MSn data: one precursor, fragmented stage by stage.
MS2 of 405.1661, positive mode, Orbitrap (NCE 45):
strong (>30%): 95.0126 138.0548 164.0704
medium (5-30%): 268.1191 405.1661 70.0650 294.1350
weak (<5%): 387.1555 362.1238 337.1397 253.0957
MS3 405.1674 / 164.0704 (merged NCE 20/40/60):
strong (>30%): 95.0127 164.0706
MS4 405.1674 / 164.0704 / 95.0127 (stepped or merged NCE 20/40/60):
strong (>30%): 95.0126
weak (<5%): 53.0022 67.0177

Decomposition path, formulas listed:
C21H21N6O3+, minus C12H11N5O gives C9H10NO2+, minus C4H7N gives C5H3O2+
1. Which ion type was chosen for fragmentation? [M+H]+
2. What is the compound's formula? C21H20N6O3
3. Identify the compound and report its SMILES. COc1ccc(-n2ncc3c(N4CCN(C(=O)c5ccco5)CC4)ncnc32)cc1
